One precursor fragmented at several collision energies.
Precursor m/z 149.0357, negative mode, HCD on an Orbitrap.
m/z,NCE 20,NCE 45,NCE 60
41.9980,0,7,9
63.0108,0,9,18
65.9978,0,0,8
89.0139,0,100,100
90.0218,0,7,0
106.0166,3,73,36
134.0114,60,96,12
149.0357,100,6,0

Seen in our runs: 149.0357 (C7H5N2O2-) tops the low-energy scan, 89.0139 (C5HN2-) tops the high-energy scan.
{"adduct": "[M-H]-", "fragments": "134.0114 C6H2N2O2-, 106.0166 C5H2N2O-, 89.0139 C5HN2-, 63.0108 C4HN-", "formula": "C7H6N2O2", "smiles": "COc1cc[nH]c(=O)c1C#N", "name": "3-Pyridinecarbonitrile, 1,2-dihydro-4-methoxy-2-oxo-", "reported_from": "Ricinus communis"}
